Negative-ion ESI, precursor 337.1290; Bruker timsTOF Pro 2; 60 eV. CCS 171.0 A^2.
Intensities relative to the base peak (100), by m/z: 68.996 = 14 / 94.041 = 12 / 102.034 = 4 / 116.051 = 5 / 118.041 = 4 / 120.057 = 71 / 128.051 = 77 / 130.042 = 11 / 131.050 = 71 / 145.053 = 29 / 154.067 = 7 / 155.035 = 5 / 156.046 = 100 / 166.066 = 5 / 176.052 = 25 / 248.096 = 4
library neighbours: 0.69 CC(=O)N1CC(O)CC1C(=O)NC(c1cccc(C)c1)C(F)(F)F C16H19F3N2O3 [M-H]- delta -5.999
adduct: [M-H]-
formula: C16H17F3N4O
precursor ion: C16H16F3N4O-
fragments: 176.052 C10H7FNO-, 131.050 C9H7O-, 128.051 C9H6N-
groups: amide, benzene ring, trifluoromethyl
smiles: C1c2nn[nH]c2CCC1C(=O)NC(c1cccc(C)c1)C(F)(F)F
